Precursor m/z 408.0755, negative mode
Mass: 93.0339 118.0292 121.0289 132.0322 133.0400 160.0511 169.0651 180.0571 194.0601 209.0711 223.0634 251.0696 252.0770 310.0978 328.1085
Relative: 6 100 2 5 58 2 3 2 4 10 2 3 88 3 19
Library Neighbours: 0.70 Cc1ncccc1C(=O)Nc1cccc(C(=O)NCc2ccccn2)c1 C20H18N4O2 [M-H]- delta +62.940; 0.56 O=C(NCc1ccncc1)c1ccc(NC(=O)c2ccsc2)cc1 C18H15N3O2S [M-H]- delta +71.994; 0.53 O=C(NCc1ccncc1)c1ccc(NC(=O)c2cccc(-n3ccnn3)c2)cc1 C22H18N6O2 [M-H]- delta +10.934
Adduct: [M+Cl]-
Candidate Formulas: C21H15N3O4 (-0.4 ppm), C8H20ClF4N7OS (-3.7 ppm), C12H23NO10S (+4.9 ppm); 64 CHNOPSFCl formulas within 5 ppm
Formula: C21H15N3O4
Precursor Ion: C21H15ClN3O4-
Fragments: 328.1085 C20H14N3O2-; 252.0770 C14H10N3O2-; 93.0339 C6H5O-
Rdbe: 16
Groups: carboxylic acid; phenol; benzene ring
Smiles: O=C(O)c1ccc(-n2nc(-c3ccccc3O)nc2-c2ccccc2O)cc1
Name: Deferasirox
Instrument: Orbitrap ID-X
Collision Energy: NCE 60%
